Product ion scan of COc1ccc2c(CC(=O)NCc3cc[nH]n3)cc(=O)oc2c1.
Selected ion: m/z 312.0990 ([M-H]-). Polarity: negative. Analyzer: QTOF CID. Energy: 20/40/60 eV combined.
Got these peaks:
Tall at m/z 189.0559 [C11H9O3-]; 174.0323.
Medium at m/z 146.0367; 132.0210; 145.0288 [C9H5O2-].
Short at m/z 96.0572 [C4H6N3-]; 122.0353 [C5H4N3O-].
